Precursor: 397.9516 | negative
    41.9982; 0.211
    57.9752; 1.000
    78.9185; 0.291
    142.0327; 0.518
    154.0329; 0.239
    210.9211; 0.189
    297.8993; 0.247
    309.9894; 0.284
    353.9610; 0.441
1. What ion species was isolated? [M-H]-
2. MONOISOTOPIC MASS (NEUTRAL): 398.9598
3. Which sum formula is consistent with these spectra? C15H14BrNO3S2
4. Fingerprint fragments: 78.9185 = bromide; 41.9982 = cyanate
5. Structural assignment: CC(C)C(C(=O)O)N1C(=O)C(=Cc2ccc(Br)cc2)SC1=S
6. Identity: BH3I-1
7. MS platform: Orbitrap ID-X
8. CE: NCE 15/20/60 merged
